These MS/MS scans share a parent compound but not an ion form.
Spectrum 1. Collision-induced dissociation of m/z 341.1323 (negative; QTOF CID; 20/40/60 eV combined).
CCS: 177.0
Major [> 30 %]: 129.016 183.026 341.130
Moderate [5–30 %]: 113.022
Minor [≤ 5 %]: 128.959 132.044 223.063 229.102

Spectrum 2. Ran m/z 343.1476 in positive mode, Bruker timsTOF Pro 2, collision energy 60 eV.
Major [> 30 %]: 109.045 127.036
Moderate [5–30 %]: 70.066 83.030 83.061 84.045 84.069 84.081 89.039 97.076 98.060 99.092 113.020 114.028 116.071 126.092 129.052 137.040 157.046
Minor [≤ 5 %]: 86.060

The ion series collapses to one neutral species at 342.1396 from 341.1323 as [M-H]-, 342.1403 from 343.1476 as [M+H]+.
formula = C16H20F2N2O4
fragments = from the [M+H]+ precursor, 157.046 C8H7F2O+; 127.036 C7H5F2+; 113.020 C6H3F2+; 109.045 C7H6F+; 99.092 C5H11N2+
smiles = CC(Oc1cccc(F)c1F)C(=O)N1CCN(CCC(=O)O)CC1
